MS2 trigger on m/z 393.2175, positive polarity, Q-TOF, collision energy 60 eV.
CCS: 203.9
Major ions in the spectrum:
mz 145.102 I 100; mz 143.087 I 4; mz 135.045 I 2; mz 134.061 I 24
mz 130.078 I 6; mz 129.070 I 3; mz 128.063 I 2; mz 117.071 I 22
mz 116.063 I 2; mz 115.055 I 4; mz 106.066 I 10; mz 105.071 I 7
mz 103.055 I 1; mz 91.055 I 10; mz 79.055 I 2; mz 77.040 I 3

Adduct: [M+H]+
Neutral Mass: 392.2100
Formula: C24H28N2O3
Rdbe: 12
Smiles: Cc1cc(C(=O)N2CCOCC2)ccc1NC(=O)C1(C)CCCc2ccccc21
